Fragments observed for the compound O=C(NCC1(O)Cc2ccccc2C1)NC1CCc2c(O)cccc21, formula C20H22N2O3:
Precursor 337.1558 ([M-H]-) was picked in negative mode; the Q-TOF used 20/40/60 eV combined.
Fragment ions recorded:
337.158|69(C20H21N2O3-)  319.146|68(C20H19N2O2-)  231.078|53(C12H11N2O3-)
191.083|50(C10H11N2O2-)  188.072|4(C11H10NO2-)  174.056|21(C10H8NO2-)
162.092|100(C10H12NO-)  148.077|25(C9H10NO-)  144.082|4(C10H10N-)
131.051|79(C9H7O-)  130.043|14(C9H6O-)  115.055|3(C9H7-)
105.071|29(C8H9-)  103.055|4(C8H7-)  99.020|4(C3H3N2O2-)
